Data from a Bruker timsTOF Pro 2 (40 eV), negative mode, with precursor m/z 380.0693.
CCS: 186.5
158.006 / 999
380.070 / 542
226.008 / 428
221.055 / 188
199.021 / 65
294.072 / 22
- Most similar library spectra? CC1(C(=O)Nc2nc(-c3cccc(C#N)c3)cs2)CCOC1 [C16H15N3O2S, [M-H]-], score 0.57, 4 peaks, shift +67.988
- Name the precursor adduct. [M-H]-
- Neutral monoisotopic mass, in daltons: 381.0759
- Formulas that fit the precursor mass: C17H14F3N3O2S (+1.8 ppm), C14H21ClFN3O2S2 (+4.7 ppm), C13H21Cl2N5O2S (-7.2 ppm), C11H19ClF3N3O4S (+7.6 ppm), C16H13F6NO3 (-8.9 ppm); 157 CHNOPSFCl formulas within 10 ppm
- Which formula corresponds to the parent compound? C17H14F3N3O2S
- Fragment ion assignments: 226.008 C11H4N3OS-, 158.006 C9H4NS-
- Precursor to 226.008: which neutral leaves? C6H9F3O
- What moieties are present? amide, nitrile, benzene ring, thiazole, trifluoromethyl
- Predicted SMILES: N#Cc1ccc(-c2csc(NC(=O)C3(C(F)(F)F)CCOCC3)n2)cc1
